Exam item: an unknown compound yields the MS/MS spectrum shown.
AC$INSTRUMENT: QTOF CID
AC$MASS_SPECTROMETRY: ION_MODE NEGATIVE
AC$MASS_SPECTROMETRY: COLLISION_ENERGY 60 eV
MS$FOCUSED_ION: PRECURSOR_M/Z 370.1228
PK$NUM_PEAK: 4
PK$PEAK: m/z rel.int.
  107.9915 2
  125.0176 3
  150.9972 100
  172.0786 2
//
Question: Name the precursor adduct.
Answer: [M-H]-
Question: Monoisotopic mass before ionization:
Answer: 371.1304
Question: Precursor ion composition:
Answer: C19H20N3O3S-
Question: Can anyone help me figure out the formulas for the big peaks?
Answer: 150.9972 C6H3N2OS-
Question: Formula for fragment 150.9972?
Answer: C6H3N2OS-
Question: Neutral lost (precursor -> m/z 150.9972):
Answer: C13H17NO2
Question: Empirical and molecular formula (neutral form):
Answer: C19H21N3O3S
Question: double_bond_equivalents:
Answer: 11
Question: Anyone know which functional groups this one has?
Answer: methoxy, urea, benzene ring, thiazole
Question: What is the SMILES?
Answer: COc1ccc2c(c1)C1(CC1)CN(C(=O)Nc1nc3c(s1)COCC3)C2
